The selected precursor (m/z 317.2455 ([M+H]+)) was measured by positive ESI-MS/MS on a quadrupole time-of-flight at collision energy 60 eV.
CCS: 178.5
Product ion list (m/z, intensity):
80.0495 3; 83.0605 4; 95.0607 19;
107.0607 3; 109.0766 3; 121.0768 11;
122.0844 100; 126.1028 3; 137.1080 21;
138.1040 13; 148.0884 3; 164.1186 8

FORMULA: C17H28N6
SMILES: CC(C)c1nc2n(n1)CC(NCc1c[nH]nc1C(C)(C)C)CC2
NAME: N-[(3-tert-butyl-1H-pyrazol-4-yl)methyl]-2-(propan-2-yl)-5H,6H,7H,8H-[1,2,4]triazolo[1,5-a]pyridin-6-amine
